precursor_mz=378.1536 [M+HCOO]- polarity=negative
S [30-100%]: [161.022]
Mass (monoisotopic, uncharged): 333.1552. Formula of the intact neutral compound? C16H22F3NO3. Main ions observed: 161.022 C7H4F3O-. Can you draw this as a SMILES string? CC(C)(C)CC(=O)NCC(O)COc1ccc(C(F)(F)F)cc1. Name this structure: N-{2-hydroxy-3-[4-(trifluoromethyl)phenoxy]propyl}-3,3-dimethylbutanamide. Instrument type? Bruker timsTOF Pro 2. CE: 40 eV. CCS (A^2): 188.3.
